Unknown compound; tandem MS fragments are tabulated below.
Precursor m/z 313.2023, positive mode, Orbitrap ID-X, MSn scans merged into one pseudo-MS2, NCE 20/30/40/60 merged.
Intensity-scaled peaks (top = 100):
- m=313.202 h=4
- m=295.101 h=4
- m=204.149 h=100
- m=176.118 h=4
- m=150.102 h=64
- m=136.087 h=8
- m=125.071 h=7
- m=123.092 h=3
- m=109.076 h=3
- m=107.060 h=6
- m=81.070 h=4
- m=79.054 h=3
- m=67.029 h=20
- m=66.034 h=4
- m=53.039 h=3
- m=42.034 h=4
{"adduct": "[M+H]+", "fragments": "204.149 C12H18N3+, 150.102 C8H12N3+, 136.087 C7H10N3+", "formula": "C18H24N4O", "rdbe": "9", "smiles": "O(CC1CCCN(c2nc(C)cc(C)n2)C1)c1cccc(C)n1"}
